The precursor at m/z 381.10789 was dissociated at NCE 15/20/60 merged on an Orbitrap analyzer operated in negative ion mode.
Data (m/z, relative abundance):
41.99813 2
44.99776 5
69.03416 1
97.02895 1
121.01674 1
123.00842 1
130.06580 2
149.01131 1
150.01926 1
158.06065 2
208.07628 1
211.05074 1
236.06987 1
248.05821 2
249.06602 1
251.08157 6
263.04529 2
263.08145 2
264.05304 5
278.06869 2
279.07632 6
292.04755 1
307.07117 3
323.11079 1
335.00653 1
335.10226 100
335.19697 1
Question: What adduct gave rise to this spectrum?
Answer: [M+HCOO]-
Question: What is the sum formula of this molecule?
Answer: C19H16N2O4
Question: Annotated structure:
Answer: Cn1cc(C(=O)Nc2ccc3c(c2)OCCO3)c2ccccc2c1=O
Question: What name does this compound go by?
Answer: CeMMEC1
